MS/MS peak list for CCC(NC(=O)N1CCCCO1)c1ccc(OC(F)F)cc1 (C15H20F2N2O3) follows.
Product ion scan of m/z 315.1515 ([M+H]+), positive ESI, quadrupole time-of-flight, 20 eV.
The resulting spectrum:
mz,intensity,formula
185.0774,100,C10H11F2O+
131.0818,68,C5H11N2O2+
157.0463,20,C8H7F2O+
315.1518,19,C15H21F2N2O3+
171.1131,18,C8H15N2O2+
114.0554,12,C5H8NO2+
86.0605,2,C4H8NO+
Collision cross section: 172.4
